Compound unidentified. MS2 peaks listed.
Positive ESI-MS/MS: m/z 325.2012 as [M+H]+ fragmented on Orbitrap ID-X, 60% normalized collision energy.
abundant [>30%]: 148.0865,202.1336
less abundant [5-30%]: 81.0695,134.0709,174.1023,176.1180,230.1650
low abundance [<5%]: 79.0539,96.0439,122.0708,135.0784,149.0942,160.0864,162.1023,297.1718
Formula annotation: C19H24N4O. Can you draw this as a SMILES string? c1cc(OCC2CCCN(c3cc(C4CCC4)ncn3)C2)ccn1.
